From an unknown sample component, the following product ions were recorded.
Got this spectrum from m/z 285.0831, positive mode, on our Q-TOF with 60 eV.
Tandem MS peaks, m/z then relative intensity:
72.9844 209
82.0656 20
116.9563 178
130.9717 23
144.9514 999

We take [M+H]+, so the intact neutral weighs 285.0831 - 1.0073 = 284.0758 Da.
formula_candidates=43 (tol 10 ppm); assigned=C13H17ClN2OS; error=+2.9 ppm; rdbe=6
Reading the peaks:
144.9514 C5H2ClOS+, loss of C8H16N2
116.9563 C4H2ClS+, loss of C9H16N2O
Result: 5-chloro-N-[(1-cyclopropylpyrrolidin-3-yl)methyl]thiophene-2-carboxamide | C13H17ClN2OS | O=C(NCC1CCN(C2CC2)C1)c1ccc(Cl)s1
